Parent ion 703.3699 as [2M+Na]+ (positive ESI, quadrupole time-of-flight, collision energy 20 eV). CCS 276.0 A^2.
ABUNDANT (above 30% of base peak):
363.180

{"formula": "C19H24N4O2", "precursor_ion": "C38H48N8NaO4+"}
